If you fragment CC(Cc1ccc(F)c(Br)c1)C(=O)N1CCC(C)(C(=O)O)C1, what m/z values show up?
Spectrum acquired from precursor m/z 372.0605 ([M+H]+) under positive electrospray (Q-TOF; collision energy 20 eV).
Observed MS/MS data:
MEDIUM (5-30%): 84.082, 112.076, 186.956, 214.987, 326.056
TALL (>30%): 130.087, 372.061
